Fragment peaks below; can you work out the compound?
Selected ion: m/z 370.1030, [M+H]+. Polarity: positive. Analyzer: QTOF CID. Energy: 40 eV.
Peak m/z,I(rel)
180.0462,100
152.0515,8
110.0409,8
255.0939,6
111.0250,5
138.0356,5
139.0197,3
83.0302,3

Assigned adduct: [M+H]+. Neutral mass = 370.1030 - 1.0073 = 369.0957 Da.
126 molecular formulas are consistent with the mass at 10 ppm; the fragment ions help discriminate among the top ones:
C14H19F4N3S2 +0.2 ppm, 100%
C10H16F5N3O6 -0.5 ppm, 100%
C12H16FN9S2 +0.8 ppm, 100%
C19H16FN3O2S +2.7 ppm, 100%
Peak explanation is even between C19H16FN3O2S and C14H19F4N3S2. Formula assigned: C19H16FN3O2S (+2.7 ppm, RDBE 13).
Formulas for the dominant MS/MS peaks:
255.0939 C15H12FN2O+, loss of C4H5NOS
180.0462 C9H7FNO2+, loss of C10H10N2S
152.0515 C8H7FNO+, loss of C11H10N2OS
138.0356 C7H5FNO+, loss of C12H12N2OS
110.0409 C6H5FN+, loss of C13H12N2O2S
Fragment-to-structure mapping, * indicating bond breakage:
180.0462 *C(=O)c1cc(NC(C)=O)ccc1F
152.0515 *c1cc(NC(C)=O)ccc1F
110.0409 *Nc1ccc(F)c(*)c1
Structure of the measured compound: 5-acetamido-2-fluoro-N-(4-methyl-1,3-thiazol-2-yl)-N-phenylbenzamide, C19H16FN3O2S, CC(=O)Nc1ccc(F)c(C(=O)N(c2ccccc2)c2nc(C)cs2)c1.
